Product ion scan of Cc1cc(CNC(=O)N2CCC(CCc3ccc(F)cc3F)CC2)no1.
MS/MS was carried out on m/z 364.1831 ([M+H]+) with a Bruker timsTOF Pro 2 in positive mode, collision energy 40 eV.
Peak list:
**INTENSE, > 30 %** 127.036
**MODERATE, 5–30 %** 153.052, 167.068, 226.141, 252.121
**FAINT, ≤ 5 %** 141.052, 181.083
CCS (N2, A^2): 192.1
